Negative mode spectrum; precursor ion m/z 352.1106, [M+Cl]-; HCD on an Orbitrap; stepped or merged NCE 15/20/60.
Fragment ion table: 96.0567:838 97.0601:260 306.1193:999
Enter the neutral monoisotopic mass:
317.1416
Which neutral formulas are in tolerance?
C13H20F5NO2 (-0.7 ppm), C21H19NO2 (-1.2 ppm), C12H21FN5O2P (-1.5 ppm), C12H25ClFNO5 (+2.1 ppm); 20 CHNOPSFCl formulas within 5 ppm
Formula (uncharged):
C21H19NO2
Looking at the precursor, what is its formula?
C21H19ClNO2-
Elucidated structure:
Cc1ccc(C(=O)Nc2cccc(C(O)c3ccccc3)c2)cc1
